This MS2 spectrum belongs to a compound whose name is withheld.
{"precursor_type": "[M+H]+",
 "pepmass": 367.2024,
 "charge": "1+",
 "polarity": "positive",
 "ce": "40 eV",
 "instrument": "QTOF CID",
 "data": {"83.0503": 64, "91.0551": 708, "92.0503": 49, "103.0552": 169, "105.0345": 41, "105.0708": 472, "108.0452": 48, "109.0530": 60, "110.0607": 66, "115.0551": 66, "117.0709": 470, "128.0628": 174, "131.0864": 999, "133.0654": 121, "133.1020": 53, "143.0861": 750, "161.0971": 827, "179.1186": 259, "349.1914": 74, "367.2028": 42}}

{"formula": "C22H26N2O3", "smiles": "O=C(N1CCC(OCc2ccncc2)C1)C1(c2ccccc2)CCOCC1"}
